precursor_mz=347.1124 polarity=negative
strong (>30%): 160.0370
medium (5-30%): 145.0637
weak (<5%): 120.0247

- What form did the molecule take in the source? [M-H]-
- Monoisotopic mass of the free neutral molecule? 348.1198
- Give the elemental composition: C17H15F3N4O
- Output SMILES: O=C(Nc1cccc(C(F)(F)F)c1)Nc1ccc2c(c1)nc(C)n2C
- Which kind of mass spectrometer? Orbitrap ID-X
- Energy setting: 60% (normalized)
